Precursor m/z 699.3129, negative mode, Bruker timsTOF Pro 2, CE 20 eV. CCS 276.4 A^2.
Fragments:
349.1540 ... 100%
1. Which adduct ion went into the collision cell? [2M-H]-
2. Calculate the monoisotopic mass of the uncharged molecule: 350.1604
3. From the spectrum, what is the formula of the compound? C17H18N8O
4. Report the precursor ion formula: C34H35N16O2-
